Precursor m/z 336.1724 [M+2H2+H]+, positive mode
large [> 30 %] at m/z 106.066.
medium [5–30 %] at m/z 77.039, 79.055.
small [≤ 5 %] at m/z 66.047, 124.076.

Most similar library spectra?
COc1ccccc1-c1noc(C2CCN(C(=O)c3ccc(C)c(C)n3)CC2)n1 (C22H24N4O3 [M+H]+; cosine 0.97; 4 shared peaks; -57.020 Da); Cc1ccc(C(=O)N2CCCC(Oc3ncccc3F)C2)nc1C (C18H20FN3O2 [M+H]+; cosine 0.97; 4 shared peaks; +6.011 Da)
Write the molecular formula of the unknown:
C17H21N3O2S
Peak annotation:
106.066 C7H8N+, 79.055 C6H7+, 77.039 C6H5+
Write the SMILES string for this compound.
C1CCN(c2ccc(S(N)(=O)=O)cc2C#N)CC12CC=CCC2
What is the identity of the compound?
4-{2-azaspiro[5.5]undec-8-en-2-yl}-3-cyanobenzene-1-sulfonamide
Which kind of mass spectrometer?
Bruker timsTOF Pro 2
CE:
60 eV
CCS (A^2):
183.8
